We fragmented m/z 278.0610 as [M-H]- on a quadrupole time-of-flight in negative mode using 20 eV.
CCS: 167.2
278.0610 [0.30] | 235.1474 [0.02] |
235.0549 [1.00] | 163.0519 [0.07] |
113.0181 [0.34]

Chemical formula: C12H13N3O3S. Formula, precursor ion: C12H12N3O3S-. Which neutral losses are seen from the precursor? CHNO (isocyanic acid) to 235.0549. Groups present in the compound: amide; furan; thiazole. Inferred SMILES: NC(=O)Cc1csc(NC(=O)CCc2ccco2)n1.
